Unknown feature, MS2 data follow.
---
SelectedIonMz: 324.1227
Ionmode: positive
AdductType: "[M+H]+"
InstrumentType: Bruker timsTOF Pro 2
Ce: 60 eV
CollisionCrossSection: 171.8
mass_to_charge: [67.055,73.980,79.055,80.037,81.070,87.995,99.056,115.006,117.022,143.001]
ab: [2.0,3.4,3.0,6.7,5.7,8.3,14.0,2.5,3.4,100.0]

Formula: C14H18ClN5O2
Smiles: Cc1nnc(CC2CCC(NC(=O)c3c(Cl)cnn3C)C2)o1
